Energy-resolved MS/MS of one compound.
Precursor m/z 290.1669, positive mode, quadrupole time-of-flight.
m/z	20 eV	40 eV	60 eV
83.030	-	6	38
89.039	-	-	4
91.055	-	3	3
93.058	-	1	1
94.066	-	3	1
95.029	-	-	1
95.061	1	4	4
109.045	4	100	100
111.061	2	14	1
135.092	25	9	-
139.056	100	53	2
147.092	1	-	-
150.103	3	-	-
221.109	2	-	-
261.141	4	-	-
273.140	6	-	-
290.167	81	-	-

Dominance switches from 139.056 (C8H8FO+) to 109.045 (C7H6F+) across the collision energy range.
Adduct: [M+H]+
Formula: C16H20FN3O
Name: 4-{1-[(5-fluoro-2-methoxyphenyl)methyl]pyrrolidin-2-yl}-1-methyl-1H-pyrazole
Smiles: COc1ccc(F)cc1CN1CCCC1c1cnn(C)c1
